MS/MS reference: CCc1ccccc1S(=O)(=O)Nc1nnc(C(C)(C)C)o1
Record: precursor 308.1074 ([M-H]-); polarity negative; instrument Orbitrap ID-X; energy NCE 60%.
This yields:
mz | Rel. Int. | label
40.0063 | 13 | CN2-
63.9620 | 28 | O2S-
103.9683 | 34 | 
130.0534 | 11 | 
145.0765 | 6 | 
169.0327 | 20 | C8H9O2S-
209.0391 | 100 | 
